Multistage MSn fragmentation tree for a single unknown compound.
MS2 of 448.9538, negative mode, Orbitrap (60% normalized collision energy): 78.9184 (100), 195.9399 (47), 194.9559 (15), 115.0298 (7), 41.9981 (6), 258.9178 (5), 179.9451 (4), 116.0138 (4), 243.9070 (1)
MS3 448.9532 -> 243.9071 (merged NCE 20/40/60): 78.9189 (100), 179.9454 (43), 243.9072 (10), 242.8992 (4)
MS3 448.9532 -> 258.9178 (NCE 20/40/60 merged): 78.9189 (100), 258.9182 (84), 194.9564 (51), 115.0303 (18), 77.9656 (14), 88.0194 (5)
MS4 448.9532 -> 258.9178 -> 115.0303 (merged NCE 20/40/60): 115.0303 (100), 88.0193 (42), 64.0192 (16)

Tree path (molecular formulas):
C14H9BrF3N4O3S- -(C7H6F3N3O)-> C7H3BrNO2S-
C14H9BrF3N4O3S- -(C7H5F3N2O)-> C7H4BrN2O2S-
adduct	[M-H]-
formula	C14H10BrF3N4O3S
smiles	C(n1ccc(CC(=O)NS(=O)(=O)c2cc(Br)cc(C#N)c2)n1)C(F)(F)F
